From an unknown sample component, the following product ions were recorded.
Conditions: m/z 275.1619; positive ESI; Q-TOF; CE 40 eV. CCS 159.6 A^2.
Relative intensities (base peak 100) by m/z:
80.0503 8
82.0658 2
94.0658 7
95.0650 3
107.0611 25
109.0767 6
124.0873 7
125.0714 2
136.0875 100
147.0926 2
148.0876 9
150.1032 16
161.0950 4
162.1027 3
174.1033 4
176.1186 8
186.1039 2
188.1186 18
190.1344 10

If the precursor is [M+H]+, then M = 275.1619 - 1.0073 = 274.1546 Da.
Filtering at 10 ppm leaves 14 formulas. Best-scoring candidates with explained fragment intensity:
C13H18N6O +1.5 ppm, 99%
C10H19FN6O2 -2.7 ppm, 87%
C11H23N4O2P -4.5 ppm, 75%
C12H22N2O5 +6.4 ppm, 81%
C17H22O3 -8.3 ppm, 73%
Most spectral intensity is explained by C13H18N6O; it sits at +1.5 ppm with RDBE 8.
Fragment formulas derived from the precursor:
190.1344 C11H16N3+, loss of C2H3N3O
188.1186 C11H14N3+, loss of C2H5N3O
150.1032 C8H12N3+, loss of C5H7N3O
136.0875 C7H10N3+, loss of C6H9N3O
107.0611 C6H7N2+, loss of C7H12N4O
Here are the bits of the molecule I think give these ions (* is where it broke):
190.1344 *CC1(*)CCN(c2ncc(C)c(C)n2)C1
188.1186 *CC1(*)CCN(c2ncc(C)c(C)n2)C1
107.0611 *c1ncc(C)c(C)n1
ID: Cc1cnc(N2CCC(O)(Cn3ccnn3)C2)nc1C  FORMULA: C13H18N6O
